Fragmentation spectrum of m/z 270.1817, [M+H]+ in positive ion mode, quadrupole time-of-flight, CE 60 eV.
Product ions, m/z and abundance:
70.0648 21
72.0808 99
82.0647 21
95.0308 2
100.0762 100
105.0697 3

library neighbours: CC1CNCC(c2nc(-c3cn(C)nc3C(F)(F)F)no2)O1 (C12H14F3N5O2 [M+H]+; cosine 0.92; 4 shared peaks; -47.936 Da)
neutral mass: 269.1739
formula: C13H23N3O3
precursor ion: C13H24N3O3+
fragments: 100.0762 C5H10NO+, 82.0647 C5H8N+, 72.0808 C4H10N+, 70.0648 C4H8N+
groups: amide; urea; morpholine
name: (6R)-6-methyl-N4-[(1-methylcyclobutyl)methyl]morpholine-2,4-dicarboxamide
smiles: CC1CN(C(=O)NCC2(C)CCC2)CC(C(N)=O)O1
